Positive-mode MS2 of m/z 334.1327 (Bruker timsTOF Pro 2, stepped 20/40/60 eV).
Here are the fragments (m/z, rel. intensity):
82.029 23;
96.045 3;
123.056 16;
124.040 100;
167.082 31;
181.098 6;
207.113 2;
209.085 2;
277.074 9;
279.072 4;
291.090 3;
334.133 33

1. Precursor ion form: [M+H]+
2. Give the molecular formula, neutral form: C17H20ClN3O2
3. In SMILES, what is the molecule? Cc1nc(C(=O)N2CCN(c3cccc(Cl)c3)CC2C)c(C)o1
